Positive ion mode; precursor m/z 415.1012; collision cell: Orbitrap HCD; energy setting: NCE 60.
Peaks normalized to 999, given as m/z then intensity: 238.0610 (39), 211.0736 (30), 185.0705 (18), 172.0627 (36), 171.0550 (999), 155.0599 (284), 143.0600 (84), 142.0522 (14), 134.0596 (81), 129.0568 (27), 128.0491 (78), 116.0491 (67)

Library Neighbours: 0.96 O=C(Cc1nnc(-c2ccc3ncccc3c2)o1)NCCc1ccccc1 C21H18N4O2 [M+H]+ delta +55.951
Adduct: [M+H]+
Neutral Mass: 414.0940
Candidate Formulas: C20H13F3N4O3 (-0.1 ppm), C25H16ClFN2O (+1.0 ppm), C16H20FN4O4PS (+3.0 ppm), C17H29Cl2O3PS (-3.1 ppm); 127 CHNOPSFCl formulas within 5 ppm
Formula: C20H13F3N4O3
Fragments: 238.0610 C13H8N3O2+, 134.0596 C8H8NO+, 128.0491 C9H6N+, 116.0491 C8H6N+
Smiles: n1nc(-c2ccc3ncccc3c2)oc1CC(=O)Nc1ccc(OC(F)(F)F)cc1
